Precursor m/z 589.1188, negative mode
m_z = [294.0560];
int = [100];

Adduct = [2M-H]-
Neutral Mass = 295.0627
Formula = C12H13N3O4S
Instrument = Bruker timsTOF Pro 2
Collision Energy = 20 eV
Ccs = 220.4
